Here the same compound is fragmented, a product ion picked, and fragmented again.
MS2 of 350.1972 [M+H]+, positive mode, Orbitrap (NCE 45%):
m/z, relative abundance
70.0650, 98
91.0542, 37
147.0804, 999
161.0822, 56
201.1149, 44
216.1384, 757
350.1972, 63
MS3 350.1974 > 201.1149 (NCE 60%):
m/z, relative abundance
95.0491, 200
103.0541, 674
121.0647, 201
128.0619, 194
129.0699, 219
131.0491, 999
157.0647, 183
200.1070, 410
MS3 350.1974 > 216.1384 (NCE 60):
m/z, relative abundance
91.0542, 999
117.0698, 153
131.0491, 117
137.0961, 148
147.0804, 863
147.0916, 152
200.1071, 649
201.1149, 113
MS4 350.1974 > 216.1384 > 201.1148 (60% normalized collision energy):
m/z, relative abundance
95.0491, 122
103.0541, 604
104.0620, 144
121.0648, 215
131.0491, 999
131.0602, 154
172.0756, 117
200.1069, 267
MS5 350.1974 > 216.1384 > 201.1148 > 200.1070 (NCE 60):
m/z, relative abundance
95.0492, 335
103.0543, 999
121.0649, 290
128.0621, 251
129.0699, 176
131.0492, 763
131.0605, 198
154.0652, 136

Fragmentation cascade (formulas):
C20H24N5O+ -(C7H9N4)-> C13H15NO+
C20H24N5O+ -(C6H6N4)-> C14H18NO+ -(CH3)-> C13H15NO+ -(H)-> C13H14NO+
- Anyone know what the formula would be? C20H23N5O
- Compound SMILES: C1CN(C(=O)c2ccc(C(C)C)cc2)CCN1c1cccc2nncn12
